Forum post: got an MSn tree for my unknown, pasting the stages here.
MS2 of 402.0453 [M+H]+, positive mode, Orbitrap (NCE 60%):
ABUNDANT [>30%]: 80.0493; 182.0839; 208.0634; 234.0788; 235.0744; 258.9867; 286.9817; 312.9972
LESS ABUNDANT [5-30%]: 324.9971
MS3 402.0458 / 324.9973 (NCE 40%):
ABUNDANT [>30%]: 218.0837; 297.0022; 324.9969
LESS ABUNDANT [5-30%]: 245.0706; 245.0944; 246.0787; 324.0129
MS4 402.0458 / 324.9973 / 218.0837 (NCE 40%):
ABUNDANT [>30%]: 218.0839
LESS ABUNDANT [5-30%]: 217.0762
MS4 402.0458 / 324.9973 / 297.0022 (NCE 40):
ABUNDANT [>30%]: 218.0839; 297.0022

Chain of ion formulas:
C18H17BrN3O3+, minus C2H7NO2 gives C16H10BrN2O+, minus CO gives C15H10BrN2+
{"formula": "C18H16BrN3O3", "smiles": "COC(=O)CCC1N=C(c2ccccn2)c2cc(Br)ccc2NC1=O"}
